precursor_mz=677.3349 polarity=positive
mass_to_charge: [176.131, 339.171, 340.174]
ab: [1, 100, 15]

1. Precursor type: [2M+H]+
2. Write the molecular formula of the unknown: C20H22N2O3
3. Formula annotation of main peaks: 339.171 C20H23N2O3+
4. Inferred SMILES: O=C(Cc1ccc2c(c1)OCO2)N1CCCCCC1c1ccncc1
5. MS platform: Bruker timsTOF Pro 2
6. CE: 20/40/60 eV combined
7. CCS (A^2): 254.1
